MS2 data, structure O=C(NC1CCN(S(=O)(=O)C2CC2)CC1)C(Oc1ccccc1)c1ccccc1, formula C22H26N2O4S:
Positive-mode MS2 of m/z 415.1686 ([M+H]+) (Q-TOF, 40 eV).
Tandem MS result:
strong, 30-100%: 134.0273 186.0587 146.0968 293.1323 188.0743. medium, 5-30%: 183.0808 160.0432 124.1125.
CCS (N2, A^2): 196.1
